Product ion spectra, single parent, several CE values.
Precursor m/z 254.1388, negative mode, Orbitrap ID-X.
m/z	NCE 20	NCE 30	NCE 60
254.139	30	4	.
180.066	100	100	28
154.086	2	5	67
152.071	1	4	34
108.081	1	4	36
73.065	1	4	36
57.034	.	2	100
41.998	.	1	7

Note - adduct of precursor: [M-H]-
Note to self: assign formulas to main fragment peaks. 154.086 C8H12NO2-, 152.071 C8H10NO2-, 108.081 C7H10N-, 73.065 C4H9O-, 57.034 C3H5O-
Assigned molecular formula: C13H21NO4
Elucidated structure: CC(C)(C)OC(=O)N1CCC2(CC2)CC1C(=O)O
